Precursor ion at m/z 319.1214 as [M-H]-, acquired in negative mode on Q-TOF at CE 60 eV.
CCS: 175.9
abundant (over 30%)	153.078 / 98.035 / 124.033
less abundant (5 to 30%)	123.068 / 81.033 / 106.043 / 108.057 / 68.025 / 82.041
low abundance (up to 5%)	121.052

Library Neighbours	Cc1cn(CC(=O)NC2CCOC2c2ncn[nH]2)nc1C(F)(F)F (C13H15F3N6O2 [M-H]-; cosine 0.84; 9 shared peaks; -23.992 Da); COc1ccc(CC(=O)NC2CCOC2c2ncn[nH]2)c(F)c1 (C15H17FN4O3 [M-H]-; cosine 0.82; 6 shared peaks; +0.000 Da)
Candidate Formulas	C15H17FN4O3 (+0.6 ppm), C11H16N10S (+2.1 ppm), C12H21ClF4N2O (+2.6 ppm), C13H17ClN8 (+6.9 ppm), C15H22F2O3S (+9.1 ppm); 51 CHNOPSFCl formulas within 10 ppm
Formula	C15H17FN4O3
Fragments	153.078 C6H9N4O-, 123.068 C5H7N4-, 98.035 C3H4N3O-, 81.033 C5H5O-, 68.025 C2H2N3-
Smiles	Fc1ccc(OC)c(CC(=O)NC2CCOC2c2ncn[nH]2)c1
